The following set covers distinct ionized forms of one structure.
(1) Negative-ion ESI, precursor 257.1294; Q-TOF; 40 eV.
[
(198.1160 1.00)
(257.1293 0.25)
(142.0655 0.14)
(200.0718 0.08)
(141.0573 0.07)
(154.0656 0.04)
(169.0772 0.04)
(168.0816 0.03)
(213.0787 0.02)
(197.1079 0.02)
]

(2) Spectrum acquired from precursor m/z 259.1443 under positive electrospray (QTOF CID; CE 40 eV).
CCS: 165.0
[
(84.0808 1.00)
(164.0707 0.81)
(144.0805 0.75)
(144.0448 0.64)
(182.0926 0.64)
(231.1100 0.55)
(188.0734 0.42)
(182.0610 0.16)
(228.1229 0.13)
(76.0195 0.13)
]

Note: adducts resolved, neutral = 258.1367 from 257.1294 as [M-H]-, 258.1370 from 259.1443 as [M+H]+.
Q: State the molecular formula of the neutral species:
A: C15H18N2O2
Q: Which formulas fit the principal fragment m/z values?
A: from the [M-H]- precursor, 200.0718 C12H10NO2-, 198.1160 C13H14N2-, 154.0656 C11H8N-, 142.0655 C10H8N-, 141.0573 C10H7N-
Q: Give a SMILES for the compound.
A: COC(=O)c1ccc2[nH]cc(C3CCNCC3)c2c1
